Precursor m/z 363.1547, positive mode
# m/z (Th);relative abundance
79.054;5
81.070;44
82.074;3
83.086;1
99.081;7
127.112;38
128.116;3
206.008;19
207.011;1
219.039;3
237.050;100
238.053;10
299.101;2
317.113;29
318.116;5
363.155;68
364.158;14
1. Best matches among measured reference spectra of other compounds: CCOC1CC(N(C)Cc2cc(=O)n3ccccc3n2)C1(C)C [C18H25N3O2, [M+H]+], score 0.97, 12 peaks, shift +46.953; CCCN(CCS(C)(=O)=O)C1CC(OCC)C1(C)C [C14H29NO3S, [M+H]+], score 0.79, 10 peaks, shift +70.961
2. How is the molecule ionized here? [M+H]+
3. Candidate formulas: C13H29Cl2FN4S (+0.1 ppm), C19H23FN2O2S (+2.8 ppm), C13H25F3N2O4S (-3.6 ppm); 89 CHNOPSFCl formulas within 10 ppm
4. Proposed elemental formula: C19H23FN2O2S
5. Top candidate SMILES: CCOC1CC(N(C)C(=O)c2csc(-c3ccccc3F)n2)C1(C)C
6. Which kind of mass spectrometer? Bruker timsTOF Pro 2
7. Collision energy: 20 eV
8. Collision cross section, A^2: 185.9
